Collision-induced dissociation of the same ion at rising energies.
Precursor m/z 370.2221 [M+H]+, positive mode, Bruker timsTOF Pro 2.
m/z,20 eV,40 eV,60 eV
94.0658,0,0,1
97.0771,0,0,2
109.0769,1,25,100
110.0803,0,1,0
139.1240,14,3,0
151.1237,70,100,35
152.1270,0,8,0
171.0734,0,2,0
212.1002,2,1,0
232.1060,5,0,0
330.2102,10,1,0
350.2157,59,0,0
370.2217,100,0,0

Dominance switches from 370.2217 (C18H27F3N5+) to 109.0769 (C6H9N2+) across the collision energy range.
Q: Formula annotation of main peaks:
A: 350.2157 C18H26F2N5+; 151.1237 C9H15N2+; 139.1240 C8H15N2+; 109.0769 C6H9N2+
Q: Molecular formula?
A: C18H26F3N5
Q: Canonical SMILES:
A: C(C)Cn1nc(C)c(CNCC2CCc3nc(C(F)(F)F)cn3C2)c1C
